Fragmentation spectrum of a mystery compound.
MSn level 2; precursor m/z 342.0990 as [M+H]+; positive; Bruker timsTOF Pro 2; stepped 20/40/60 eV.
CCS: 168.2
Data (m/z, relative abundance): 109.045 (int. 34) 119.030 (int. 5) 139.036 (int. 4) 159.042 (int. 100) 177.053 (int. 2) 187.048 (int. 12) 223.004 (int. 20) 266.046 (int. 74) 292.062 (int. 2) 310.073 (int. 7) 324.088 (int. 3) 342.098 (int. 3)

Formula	C13H18F3NO4S
Smiles	COCC(O)CN(C)S(=O)(=O)c1ccc(C(F)(F)F)cc1C
